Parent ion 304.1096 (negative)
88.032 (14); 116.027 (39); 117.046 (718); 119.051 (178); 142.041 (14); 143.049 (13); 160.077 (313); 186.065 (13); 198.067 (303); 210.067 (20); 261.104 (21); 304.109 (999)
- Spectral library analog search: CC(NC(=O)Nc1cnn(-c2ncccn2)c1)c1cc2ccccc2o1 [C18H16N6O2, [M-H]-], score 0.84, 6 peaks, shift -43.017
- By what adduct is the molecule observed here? [M-H]-
- What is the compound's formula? C18H15N3O2
- Major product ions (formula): 160.077 C10H10NO-; 119.051 C8H7O-; 117.046 C7H5N2-
- What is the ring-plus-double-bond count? 13
- Translate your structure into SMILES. CC(NC(=O)c1n[nH]c2ccccc12)c1cc2ccccc2o1
- Which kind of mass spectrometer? Bruker timsTOF Pro 2
- Collision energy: 20/40/60 eV combined
- Collision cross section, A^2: 180.2
